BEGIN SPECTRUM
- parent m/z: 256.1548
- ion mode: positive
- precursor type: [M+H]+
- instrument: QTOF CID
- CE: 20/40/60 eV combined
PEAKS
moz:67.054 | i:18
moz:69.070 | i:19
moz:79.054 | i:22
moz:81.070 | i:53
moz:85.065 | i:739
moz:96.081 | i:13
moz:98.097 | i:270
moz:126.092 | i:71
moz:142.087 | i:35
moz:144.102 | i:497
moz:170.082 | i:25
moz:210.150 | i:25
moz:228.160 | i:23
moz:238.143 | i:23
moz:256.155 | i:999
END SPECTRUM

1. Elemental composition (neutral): C13H21NO4
2. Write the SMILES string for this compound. CC1CCOC1C(=O)N1CC(C)C(C)(C(=O)O)C1
